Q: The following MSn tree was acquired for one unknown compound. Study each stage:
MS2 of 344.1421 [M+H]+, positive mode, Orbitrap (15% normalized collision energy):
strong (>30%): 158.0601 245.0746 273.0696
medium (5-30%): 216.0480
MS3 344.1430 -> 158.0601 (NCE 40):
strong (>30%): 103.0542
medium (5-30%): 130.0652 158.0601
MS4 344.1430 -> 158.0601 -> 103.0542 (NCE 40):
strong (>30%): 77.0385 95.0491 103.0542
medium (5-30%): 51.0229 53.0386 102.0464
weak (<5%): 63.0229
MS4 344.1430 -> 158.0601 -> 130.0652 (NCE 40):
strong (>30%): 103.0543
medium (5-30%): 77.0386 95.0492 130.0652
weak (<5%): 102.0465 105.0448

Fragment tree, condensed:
C18H22N3O2S+ -(C8H14N2OS)-> C10H8NO+ -(C2HNO)-> C8H7+
C18H22N3O2S+ -(C8H14N2OS)-> C10H8NO+ -(CO)-> C9H8N+
Which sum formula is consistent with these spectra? C18H21N3O2S
Write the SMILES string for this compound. C1(CNC(=O)C2CSCN2C(=O)c2cc3cccc(C)c3[nH]2)CC1
